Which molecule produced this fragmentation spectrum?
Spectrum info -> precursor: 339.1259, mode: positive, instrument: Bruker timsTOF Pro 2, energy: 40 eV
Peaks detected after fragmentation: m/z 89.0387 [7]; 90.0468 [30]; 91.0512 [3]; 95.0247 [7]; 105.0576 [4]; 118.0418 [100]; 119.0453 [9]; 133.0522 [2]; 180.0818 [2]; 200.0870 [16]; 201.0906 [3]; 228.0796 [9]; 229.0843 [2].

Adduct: [M+H]+
Formula: C18H15FN4O2
Groups: amide, benzene ring, pyrazole, aryl fluoride
Smiles: O=C(Nc1ccc(F)cc1)c1ccc(CNC(=O)c2cc[nH]n2)cc1
